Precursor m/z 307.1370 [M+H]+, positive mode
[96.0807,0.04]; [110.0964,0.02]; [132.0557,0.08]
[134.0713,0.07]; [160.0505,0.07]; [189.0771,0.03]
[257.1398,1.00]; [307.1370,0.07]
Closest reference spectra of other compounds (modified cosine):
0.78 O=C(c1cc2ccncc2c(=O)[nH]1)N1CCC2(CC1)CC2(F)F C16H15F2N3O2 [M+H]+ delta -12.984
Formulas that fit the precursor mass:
C17H20ClFN2 (-0.6 ppm), C14H23FO4S (-1.3 ppm), C15H16F2N4O (+1.7 ppm), C15H24F2S2 (+3.2 ppm), C7H20F2N6O3S (+3.8 ppm); 14 CHNOPSFCl formulas within 5 ppm
Provide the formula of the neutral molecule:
C15H16F2N4O
Candidate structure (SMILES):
N1(C(=O)Cn2ncc3ncccc32)CCC2(CC1)CC2(F)F
MS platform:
Orbitrap ID-X
Which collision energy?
NCE 45%
